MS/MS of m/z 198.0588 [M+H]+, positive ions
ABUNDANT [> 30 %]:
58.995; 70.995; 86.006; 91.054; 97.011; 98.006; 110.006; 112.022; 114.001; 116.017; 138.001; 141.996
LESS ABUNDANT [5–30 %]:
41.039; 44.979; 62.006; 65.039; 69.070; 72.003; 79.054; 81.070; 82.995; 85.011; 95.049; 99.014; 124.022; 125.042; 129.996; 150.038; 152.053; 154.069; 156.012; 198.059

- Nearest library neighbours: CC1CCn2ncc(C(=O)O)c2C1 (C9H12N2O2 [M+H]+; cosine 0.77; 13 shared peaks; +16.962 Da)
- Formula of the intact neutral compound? C9H11NO2S
- Can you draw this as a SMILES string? O=C(O)c1scnc1C1CCCC1
- Which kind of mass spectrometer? Orbitrap ID-X
- Energy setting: 60% (normalized)
